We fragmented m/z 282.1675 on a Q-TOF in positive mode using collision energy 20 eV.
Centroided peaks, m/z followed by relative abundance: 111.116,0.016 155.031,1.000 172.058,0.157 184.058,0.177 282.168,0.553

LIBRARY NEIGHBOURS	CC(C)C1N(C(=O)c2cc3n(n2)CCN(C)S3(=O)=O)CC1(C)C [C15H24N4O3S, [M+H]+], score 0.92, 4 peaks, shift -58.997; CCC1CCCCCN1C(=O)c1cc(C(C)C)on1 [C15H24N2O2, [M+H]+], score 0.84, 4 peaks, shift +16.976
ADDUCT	[M+H-H2O]+
FORMULA	C16H23F2NO2
FRAGMENTS	184.058 C9H8F2NO+; 172.058 C8H8F2NO+; 155.031 C8H5F2O+
SMILES	CCC(CC)(CCO)CNC(=O)c1cc(C)c(F)cc1F
NAME	N-(2,2-diethyl-4-hydroxybutyl)-2,4-difluoro-5-methylbenzamide
